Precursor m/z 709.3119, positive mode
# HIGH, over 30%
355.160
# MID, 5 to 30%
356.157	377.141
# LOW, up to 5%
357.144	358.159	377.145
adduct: [2M+H]+
formula: C19H22N4OS
precursor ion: C38H45N8O2S2+
fragments: 355.160 C19H23N4OS+
smiles: O=C1CC2(CCCN(c3cncc(SCc4ccccc4)n3)C2)CN1
instrument: Bruker timsTOF Pro 2
collision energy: 40 eV
ccs: 256.0
